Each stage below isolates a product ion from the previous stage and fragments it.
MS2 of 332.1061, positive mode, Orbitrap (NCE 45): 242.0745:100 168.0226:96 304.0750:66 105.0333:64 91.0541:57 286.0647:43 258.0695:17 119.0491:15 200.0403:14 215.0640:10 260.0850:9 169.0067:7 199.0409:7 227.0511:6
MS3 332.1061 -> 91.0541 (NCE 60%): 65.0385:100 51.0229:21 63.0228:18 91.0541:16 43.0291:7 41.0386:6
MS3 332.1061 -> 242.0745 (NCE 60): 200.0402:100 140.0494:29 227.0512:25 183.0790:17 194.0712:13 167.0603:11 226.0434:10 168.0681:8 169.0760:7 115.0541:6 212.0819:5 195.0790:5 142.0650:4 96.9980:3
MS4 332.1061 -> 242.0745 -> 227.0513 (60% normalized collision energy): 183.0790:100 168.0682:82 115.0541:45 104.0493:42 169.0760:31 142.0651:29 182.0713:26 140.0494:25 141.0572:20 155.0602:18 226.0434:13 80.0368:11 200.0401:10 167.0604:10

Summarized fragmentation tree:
C16H18N3O3S+ -(C9H11N3O3S)-> C7H7+
C16H18N3O3S+ -(C3H6O3)-> C13H12N3S+ -(CH3)-> C12H9N3S+
1. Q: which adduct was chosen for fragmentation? [M+H]+
2. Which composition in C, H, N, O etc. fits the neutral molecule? C16H17N3O3S
3. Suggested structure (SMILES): CCOC(=O)c1cnc(SC)nc1NCC(=O)c1ccccc1
